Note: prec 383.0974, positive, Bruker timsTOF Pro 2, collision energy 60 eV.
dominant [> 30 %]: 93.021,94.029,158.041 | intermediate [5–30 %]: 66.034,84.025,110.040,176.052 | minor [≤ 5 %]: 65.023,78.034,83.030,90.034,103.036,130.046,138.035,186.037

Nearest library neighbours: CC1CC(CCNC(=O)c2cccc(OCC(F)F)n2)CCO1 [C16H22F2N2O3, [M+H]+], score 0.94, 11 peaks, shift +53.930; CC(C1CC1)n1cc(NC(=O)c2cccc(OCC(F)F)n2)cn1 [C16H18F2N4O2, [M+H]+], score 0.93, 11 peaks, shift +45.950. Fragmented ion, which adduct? [M+H]+. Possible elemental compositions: C15H20F2O7S (+0.9 ppm), C18H17ClF2N2O3 (+1.4 ppm), C14H21ClF5O2P (+3.5 ppm), C18H20ClFN2O2S (-4.4 ppm), C21H16ClFN2O2 (+4.4 ppm); 177 CHNOPSFCl formulas within 10 ppm. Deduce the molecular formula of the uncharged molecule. C18H17ClF2N2O3. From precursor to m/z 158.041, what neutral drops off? C11H12ClNO2. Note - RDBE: 10. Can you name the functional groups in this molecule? amide; benzene ring; pyridine; pyrrolidine; aryl chloride. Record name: 2-[3-(2-chlorophenoxy)pyrrolidine-1-carbonyl]-6-(2,2-difluoroethoxy)pyridine. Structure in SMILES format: O=C(c1cccc(OCC(F)F)n1)N1CCC(Oc2ccccc2Cl)C1.
